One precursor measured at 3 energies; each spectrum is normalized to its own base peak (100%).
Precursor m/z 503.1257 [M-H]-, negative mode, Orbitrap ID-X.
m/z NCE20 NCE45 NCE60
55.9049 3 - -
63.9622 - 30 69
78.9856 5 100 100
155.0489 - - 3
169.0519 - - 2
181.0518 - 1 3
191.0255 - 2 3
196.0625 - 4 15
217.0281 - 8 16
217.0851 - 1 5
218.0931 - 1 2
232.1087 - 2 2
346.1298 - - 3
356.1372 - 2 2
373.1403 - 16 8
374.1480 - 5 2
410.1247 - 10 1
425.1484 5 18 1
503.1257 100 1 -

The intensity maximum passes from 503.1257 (C22H24ClN6O4S-) at low energy to 78.9856 (CH3O2S-) at high energy.
Fragmentation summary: 425.1484 C21H22ClN6O2-; 196.0625 C10H6N5-; 78.9856 CH3O2S-; 63.9622 O2S-
Suggest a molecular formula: C22H25ClN6O4S
What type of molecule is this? Organoheterocyclic compounds > Oxazinanes > Morpholines
Which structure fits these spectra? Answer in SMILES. c1(Nc2ncc(Cl)c(Nc3ccccc3NS(C)(=O)=O)n2)ccc(N2CCOCC2)cc1OC
